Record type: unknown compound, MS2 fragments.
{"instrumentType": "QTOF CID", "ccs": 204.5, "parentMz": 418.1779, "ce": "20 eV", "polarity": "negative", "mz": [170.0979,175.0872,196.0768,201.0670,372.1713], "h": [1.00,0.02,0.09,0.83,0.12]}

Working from [M+HCOO]-: M = 418.1779 - 44.9982 = 373.1797 Da.
69 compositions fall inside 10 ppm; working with C23H23N3O2 (+1.8 ppm; RDBE 14).
Taking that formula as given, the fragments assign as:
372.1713 C23H22N3O2-, loss of formic acid from the adduct (CH2O2)
201.0670 C11H9N2O2-, loss of C13H15NO2
196.0768 C13H10NO-, loss of C11H14N2O3
170.0979 C12H12N-, loss of C12H12N2O4
Fragment-to-structure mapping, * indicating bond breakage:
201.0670 *C(=O)N1Cc2ccccc2CC1C(N)=O
196.0768 *C(=O)Cc1c(C)nc2ccccc2c1C
170.0979 *Cc1c(C)nc2ccccc2c1C
Compound: C1c2ccccc2CN(C(=O)Cc2c(C)nc3ccccc3c2C)C1C(N)=O; Formula: C23H23N3O2
